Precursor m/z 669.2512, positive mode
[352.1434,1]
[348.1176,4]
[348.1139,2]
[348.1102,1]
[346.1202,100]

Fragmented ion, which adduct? [2M+Na]+. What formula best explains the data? C15H21N3O3S. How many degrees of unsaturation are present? 7. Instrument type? Bruker timsTOF Pro 2. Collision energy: 20 eV. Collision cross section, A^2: 261.6.
